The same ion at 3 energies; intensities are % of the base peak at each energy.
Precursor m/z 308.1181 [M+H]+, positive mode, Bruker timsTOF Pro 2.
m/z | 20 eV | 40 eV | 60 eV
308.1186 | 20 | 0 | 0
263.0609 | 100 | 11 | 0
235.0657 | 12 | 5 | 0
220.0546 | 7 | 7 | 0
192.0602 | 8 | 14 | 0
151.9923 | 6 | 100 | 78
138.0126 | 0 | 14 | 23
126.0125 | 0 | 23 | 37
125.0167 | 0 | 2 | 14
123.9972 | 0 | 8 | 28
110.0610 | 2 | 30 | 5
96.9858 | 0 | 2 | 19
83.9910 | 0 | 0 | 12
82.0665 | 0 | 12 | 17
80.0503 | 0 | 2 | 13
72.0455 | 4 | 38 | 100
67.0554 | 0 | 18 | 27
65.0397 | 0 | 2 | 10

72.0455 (C3H6NO+) becomes the base peak at high energy, while 263.0609 (C11H11N4O2S+) holds that role at low energy.
{"fragments": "263.0609 C11H11N4O2S+; 235.0657 C10H11N4OS+; 192.0602 C9H10N3S+; 151.9923 C5H2N3OS+; 138.0126 C5H4N3S+; 126.0125 C4H4N3S+; 123.9972 C4H2N3S+; 110.0610 C6H8NO+", "formula": "C13H17N5O2S", "smiles": "CN(C)C(=O)N1CCC(c2nc(-c3cscn3)no2)CC1"}
